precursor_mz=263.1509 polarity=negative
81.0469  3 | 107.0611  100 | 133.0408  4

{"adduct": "[M-H]-", "formula": "C13H20N4O2", "fragments": "133.0408 C7H5N2O-, 107.0611 C6H7N2-, 81.0469 C4H5N2-", "rdbe": "6", "name": "3-(3-methylpyridin-4-yl)-1-[2-(morpholin-4-yl)ethyl]urea", "smiles": "Cc1cnccc1NC(=O)NCCN1CCOCC1", "instrument": "Bruker timsTOF Pro 2", "collision_energy": "60 eV", "ccs": "177.0"}
